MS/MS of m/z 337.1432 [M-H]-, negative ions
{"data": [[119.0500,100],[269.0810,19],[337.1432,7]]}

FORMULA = C21H22O4
PRECURSOR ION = C21H21O4-
NP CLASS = Shikimates and Phenylpropanoids; Flavonoids
NAME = Bavachinin
SMILES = COc1cc2c(cc1CC=C(C)C)C(=O)CC(c1ccc(O)cc1)O2
REPORTED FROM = Cullen corylifolium
INSTRUMENT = Orbitrap ID-X
COLLISION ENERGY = NCE 30%
